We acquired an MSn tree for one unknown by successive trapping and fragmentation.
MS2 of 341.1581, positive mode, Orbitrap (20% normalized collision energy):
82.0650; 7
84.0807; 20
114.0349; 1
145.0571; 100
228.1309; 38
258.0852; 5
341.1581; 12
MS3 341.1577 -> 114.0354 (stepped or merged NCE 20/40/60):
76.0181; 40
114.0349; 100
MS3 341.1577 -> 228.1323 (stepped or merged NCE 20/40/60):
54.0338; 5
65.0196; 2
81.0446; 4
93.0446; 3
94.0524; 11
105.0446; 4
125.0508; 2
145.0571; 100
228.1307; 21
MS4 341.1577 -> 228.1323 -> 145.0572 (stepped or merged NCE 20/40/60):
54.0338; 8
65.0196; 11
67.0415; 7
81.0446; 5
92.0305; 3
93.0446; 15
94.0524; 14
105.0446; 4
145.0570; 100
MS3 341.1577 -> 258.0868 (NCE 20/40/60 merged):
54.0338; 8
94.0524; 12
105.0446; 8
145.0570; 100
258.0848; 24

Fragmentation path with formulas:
C16H20F3N4O+ -(C11H15F2N3)-> C5H5FNO+
Adduct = [M+H]+
Formula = C16H19F3N4O
Smiles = Fc1cccnc1OC1CCN(Cc2cnn(CC(F)F)c2)CC1
